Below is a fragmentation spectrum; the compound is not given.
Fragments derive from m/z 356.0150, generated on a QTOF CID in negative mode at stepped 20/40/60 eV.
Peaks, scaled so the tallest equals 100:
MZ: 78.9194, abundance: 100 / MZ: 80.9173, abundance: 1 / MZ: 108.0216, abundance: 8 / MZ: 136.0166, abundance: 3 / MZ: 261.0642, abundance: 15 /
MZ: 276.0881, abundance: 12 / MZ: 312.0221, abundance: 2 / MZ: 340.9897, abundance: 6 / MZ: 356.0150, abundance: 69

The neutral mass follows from [M-H]- as 356.0150 + 1.0073 = 357.0223 Da.
The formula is C14H16BrNO5 (+3.1 ppm, RDBE 7).
Peak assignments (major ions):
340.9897 C13H12BrNO5-, loss of a methyl radical (CH3)
276.0881 C14H14NO5-, loss of hydrogen bromide (BrH)
261.0642 C13H11NO5-, loss of CH4Br
108.0216 C6H4O2-, loss of C8H11BrNO3
78.9194 Br-, loss of C14H15NO5; bromide
Cleaved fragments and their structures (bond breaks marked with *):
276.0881 *c1cc(OC)c(OC)cc1CNC(=O)C1CC1C(=O)O
Final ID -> COc1cc(Br)c(CNC(=O)C2CC2C(=O)O)cc1OC | C14H16BrNO5
